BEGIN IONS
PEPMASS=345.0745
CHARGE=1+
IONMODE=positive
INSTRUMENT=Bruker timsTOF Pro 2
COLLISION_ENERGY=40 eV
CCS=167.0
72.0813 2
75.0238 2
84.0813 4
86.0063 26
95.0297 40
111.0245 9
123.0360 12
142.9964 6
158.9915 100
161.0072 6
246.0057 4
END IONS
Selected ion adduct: [M+H]+. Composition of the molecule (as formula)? C14H17FN2O3S2. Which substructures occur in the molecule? amide, sulfonamide, thioether, benzene ring, aryl fluoride. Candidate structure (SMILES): CN(C(=O)C1CSCN1S(=O)(=O)c1ccccc1F)C1CC1.
